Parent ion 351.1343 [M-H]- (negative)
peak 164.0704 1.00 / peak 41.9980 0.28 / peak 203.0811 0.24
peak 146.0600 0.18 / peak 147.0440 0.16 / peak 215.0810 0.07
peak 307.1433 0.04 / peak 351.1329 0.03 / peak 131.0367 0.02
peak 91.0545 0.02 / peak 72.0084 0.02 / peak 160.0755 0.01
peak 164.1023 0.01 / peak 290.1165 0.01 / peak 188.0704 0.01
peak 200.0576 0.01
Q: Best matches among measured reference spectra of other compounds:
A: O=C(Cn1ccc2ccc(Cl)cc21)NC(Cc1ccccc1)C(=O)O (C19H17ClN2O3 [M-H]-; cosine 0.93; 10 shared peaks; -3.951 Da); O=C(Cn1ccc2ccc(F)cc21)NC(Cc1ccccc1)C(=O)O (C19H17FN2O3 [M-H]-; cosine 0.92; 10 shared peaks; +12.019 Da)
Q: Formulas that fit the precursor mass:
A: C20H20N2O4 (-2.1 ppm), C10H22Cl2N10 (+2.8 ppm), C14H26Cl2N4O2 (-4.8 ppm); 38 CHNOPSFCl formulas within 5 ppm
Q: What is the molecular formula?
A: C20H20N2O4
Q: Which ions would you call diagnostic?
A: 41.9980 = cyanate
Q: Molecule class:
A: Carboxylic acids and derivatives / Amino acids, peptides, and analogues
Q: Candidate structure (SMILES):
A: COc1ccc2c(ccn2CC(=O)NC(Cc2ccccc2)C(=O)O)c1
Q: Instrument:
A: Orbitrap ID-X
Q: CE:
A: NCE 30%
